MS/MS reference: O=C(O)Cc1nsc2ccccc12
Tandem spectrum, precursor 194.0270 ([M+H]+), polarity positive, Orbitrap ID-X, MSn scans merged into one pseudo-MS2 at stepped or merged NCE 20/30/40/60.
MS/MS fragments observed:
strong (>30%): 121.0105 148.0214
medium (5-30%): 51.0229 77.0385 95.0491 166.0321 194.0272
weak (<5%): 44.9794 68.9793
